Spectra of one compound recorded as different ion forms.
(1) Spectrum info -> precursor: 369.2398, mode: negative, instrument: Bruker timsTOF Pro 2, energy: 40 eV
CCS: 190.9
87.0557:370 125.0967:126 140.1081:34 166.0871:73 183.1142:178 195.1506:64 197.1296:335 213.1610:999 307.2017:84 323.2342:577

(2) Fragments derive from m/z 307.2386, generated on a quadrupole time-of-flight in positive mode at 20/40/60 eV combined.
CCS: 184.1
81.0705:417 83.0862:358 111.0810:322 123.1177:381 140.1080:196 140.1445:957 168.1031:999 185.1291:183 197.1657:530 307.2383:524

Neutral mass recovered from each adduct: 324.2416 from 369.2398 as [M+HCOO]-, 324.2419 from 307.2386 as [M+H-H2O]+.
{"formula": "C18H32N2O3", "fragments": "from the [M+HCOO]- precursor, 323.2342 C18H31N2O3-, 213.1610 C11H21N2O2-, 197.1296 C10H17N2O2-, 183.1142 C9H15N2O2-, 87.0557 C3H7N2O-", "smiles": "CC(O)(CNC(=O)CNC(=O)CC1CCCC1)C1CCCCC1", "name": "N-(2-cyclohexyl-2-hydroxypropyl)-2-(2-cyclopentylacetamido)acetamide"}
